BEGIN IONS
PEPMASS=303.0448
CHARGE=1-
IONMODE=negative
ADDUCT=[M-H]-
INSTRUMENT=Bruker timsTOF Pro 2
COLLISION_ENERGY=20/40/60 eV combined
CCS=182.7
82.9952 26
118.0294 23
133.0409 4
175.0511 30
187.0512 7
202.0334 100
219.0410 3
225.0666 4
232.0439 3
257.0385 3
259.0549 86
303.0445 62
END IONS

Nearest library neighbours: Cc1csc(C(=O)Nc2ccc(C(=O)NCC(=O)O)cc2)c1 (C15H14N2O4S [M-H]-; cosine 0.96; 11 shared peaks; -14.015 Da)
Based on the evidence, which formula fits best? C14H12N2O4S
Can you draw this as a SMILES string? O=C(O)CNC(=O)c1ccc(NC(=O)c2cccs2)cc1
Any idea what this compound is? 2-{[4-(thiophene-2-amido)phenyl]formamido}acetic acid
